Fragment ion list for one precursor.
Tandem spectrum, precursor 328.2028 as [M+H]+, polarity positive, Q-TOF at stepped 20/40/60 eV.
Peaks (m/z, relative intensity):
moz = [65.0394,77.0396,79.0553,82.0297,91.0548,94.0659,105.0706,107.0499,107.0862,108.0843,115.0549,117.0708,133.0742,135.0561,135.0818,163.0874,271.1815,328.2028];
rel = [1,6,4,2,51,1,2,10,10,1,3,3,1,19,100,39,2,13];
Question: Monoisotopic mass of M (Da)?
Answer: 327.1947
Question: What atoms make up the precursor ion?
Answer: C19H26N3O2+
Question: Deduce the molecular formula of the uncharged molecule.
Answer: C19H25N3O2
Question: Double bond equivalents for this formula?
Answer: 9
Question: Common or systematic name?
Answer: 3-cyclobutyl-N-[(2-ethoxyphenyl)methyl]-N,1-dimethyl-1H-pyrazole-4-carboxamide
Question: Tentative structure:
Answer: CCOc1ccccc1CN(C)C(=O)c1cn(C)nc1C1CCC1
